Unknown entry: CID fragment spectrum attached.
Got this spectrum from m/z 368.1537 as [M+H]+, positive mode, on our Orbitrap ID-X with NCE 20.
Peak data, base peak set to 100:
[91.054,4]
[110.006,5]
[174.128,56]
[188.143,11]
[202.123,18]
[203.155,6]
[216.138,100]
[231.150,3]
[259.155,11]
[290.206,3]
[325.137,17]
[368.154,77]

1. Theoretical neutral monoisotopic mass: 367.1467
2. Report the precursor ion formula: C19H22N5OS+
3. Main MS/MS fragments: 216.138 C14H18NO+, 202.123 C13H16NO+, 188.143 C13H18N+, 174.128 C12H16N+, 91.054 C7H7+
4. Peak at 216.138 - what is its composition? C14H18NO+
5. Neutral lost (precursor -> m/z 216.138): C5H4N4S
6. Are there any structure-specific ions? 91.054 = benzyl/tropylium
7. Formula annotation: C19H21N5OS
8. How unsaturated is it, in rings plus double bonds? 12
9. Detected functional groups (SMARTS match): amide, benzene ring, piperidine, thiophene
10. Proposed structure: O=C(Cn1nnnc1-c1ccsc1)N1CCC(Cc2ccccc2)CC1
